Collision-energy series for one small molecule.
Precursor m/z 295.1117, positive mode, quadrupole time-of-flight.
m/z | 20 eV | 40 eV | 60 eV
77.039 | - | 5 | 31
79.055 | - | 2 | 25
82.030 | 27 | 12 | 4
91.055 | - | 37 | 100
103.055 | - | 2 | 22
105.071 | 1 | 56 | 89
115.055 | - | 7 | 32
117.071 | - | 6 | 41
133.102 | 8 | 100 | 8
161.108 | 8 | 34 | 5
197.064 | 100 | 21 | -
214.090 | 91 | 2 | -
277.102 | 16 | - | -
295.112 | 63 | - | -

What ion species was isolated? [M+H]+
Major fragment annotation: 277.102 C14H17N2O2S+, 214.090 C10H16NO2S+, 197.064 C10H13O2S+, 133.102 C10H13+, 117.071 C9H9+, 115.055 C9H7+, 82.030 C4H4NO+, 79.055 C6H7+
What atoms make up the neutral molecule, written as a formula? C14H18N2O3S
SMILES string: CC(C)(C)c1ccc(S(=O)(=O)NCc2cocn2)cc1
Title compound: 4-tert-butyl-N-[(1,3-oxazol-4-yl)methyl]benzene-1-sulfonamide
